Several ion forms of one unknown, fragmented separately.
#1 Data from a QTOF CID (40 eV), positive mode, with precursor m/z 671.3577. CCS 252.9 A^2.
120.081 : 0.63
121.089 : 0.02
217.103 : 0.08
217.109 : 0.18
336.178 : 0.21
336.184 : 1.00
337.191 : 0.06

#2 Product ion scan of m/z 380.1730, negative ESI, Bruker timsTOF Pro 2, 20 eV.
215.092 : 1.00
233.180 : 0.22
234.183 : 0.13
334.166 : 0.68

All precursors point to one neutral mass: 335.1752 from 671.3577 as [2M+H]+; 335.1748 from 380.1730 as [M+HCOO]-.
Which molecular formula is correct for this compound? C19H21N5O
Q: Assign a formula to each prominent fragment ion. from the [M+HCOO]- precursor, 334.166 C19H20N5O-, 215.092 C11H11N4O-
Which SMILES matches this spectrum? C(=O)(NCCc1ccncc1C)Nc1cnn(-c2ccccc2)c1C
